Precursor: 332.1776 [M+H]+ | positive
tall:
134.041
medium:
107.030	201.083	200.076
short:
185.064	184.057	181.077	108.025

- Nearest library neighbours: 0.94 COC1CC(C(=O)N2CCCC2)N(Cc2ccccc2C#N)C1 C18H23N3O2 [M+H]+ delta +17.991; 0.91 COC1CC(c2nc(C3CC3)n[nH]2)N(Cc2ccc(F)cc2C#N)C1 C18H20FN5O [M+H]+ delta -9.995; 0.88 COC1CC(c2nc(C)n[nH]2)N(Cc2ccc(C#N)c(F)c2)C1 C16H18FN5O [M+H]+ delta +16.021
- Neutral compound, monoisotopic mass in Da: 331.1696
- Which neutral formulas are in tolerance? C15H23F2N3O3 (-1.3 ppm), C18H22FN3O2 (+2.2 ppm), C13H25N5O3S (+7.6 ppm), C11H27F2N5S2 (+8.2 ppm); 36 CHNOPSFCl formulas within 10 ppm
- What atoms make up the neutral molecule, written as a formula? C18H22FN3O2
- Write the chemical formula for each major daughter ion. 201.083 C12H10FN2+; 200.076 C12H9FN2+; 185.064 C12H8FN+; 134.041 C8H5FN+; 107.030 C7H4F+
- SMILES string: COC1CC(C(=O)N2CCCC2)N(Cc2ccc(F)cc2C#N)C1
- Instrument: Bruker timsTOF Pro 2
- CE: 60 eV
- CCS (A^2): 174.2
